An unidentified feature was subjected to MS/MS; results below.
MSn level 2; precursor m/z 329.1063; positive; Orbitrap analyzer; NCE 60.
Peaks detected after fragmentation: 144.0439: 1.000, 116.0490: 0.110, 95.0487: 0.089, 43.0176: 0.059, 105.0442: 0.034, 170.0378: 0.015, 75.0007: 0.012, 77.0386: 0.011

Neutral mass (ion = [M+H]+): 329.1063 - 1.0073 = 328.0990 Da.
Within 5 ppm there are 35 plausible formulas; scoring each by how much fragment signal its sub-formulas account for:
C16H16N4O2S -1.1 ppm, 100%
C9H13FN10OS +3.6 ppm, 100%
C13H17FN4O3S -4.6 ppm, 100%
Tied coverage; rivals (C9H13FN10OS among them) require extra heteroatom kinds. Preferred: C16H16N4O2S, -1.1 ppm, RDBE 11.
Assigned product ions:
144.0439 C9H6NO+, loss of C7H11N3OS
116.0490 C8H6N+, loss of C8H11N3O2S
Compound: Cc1onc(-c2ccccc2)c1C(=O)Nc1nnc(C(C)C)s1; Formula: C16H16N4O2S
